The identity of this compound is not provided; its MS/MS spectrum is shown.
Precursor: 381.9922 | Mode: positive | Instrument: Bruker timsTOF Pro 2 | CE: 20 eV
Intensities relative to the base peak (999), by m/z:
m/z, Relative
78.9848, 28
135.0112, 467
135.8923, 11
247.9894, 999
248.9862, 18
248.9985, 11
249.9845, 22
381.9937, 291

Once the [M+H]+ adduct is accounted for, M = 381.9922 - 1.0073 = 380.9849 Da.
The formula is C13H14BrF2NO3S (+0.9 ppm, RDBE 6).
Annotated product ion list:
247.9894 C9H9BrF2N+, loss of C4H6O3S
135.0112 C4H7O3S+, loss of C9H8BrF2N
Product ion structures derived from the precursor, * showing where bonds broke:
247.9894 *N1CCCc2c(Br)c(F)cc(F)c21
135.0112 *C(=O)C(C)S(C)(=O)=O
Taken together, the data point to Fc1cc(F)c2c(c1Br)CCCN2C(=O)C(C)S(C)(=O)=O (C13H14BrF2NO3S).
